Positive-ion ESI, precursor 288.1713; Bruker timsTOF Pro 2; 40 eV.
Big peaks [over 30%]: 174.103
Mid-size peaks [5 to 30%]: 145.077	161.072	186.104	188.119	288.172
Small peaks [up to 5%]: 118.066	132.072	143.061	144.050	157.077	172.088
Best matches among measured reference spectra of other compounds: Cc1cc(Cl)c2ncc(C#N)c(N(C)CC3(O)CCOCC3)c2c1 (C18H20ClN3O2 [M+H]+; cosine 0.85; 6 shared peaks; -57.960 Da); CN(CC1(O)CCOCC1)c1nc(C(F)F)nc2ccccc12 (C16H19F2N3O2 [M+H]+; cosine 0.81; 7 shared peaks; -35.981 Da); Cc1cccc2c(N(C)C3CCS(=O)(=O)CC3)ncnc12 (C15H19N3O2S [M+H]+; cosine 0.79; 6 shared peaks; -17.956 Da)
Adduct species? [M+H]+
Neutral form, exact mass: 287.1634
Formula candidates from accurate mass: C8H23ClFN7O (+1.3 ppm), C16H21N3O2 (+2.3 ppm), C11H22ClN7 (+5.2 ppm), C9H18FN9O (+7.6 ppm); 14 CHNOPSFCl formulas within 10 ppm
From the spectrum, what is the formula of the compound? C16H21N3O2
Write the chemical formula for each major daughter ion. 188.119 C11H14N3+, 186.104 C11H12N3+, 174.103 C10H12N3+, 172.088 C10H10N3+, 145.077 C9H9N2+
What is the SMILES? Cc1ccc2ncnc(N(C)CC3(O)CCOCC3)c2c1
